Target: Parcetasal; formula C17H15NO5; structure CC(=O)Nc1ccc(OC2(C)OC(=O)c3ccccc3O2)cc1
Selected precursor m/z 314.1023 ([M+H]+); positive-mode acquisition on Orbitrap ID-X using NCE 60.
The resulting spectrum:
>30%: 110.060, 121.028
5-30%: 65.038, 111.044, 152.071
<5%: 43.018, 93.033
